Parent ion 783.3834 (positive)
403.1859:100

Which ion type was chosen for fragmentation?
[2M+Na]+
So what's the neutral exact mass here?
380.1961
What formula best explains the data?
C20H24N6O2
Which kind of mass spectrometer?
Bruker timsTOF Pro 2
Which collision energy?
stepped 20/40/60 eV
CCS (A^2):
275.6
